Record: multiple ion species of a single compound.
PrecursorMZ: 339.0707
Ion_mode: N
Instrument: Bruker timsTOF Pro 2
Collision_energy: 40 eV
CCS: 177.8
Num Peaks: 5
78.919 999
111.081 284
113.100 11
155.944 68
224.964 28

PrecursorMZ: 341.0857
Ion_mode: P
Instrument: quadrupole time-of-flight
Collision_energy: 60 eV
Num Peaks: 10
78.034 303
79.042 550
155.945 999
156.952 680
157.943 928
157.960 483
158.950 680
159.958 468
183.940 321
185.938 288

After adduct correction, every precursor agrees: 340.0780 from 339.0707 as [M-H]-, 340.0784 from 341.0857 as [M+H]+.
- Provide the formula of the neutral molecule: C15H21BrN2O2
- List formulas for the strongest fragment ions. from the [M-H]- precursor, 155.944 C5H3BrN-, 111.081 C7H11O-, 78.919 Br-
- Connectivity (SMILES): CC1CCCCC1OCCNC(=O)c1cncc(Br)c1
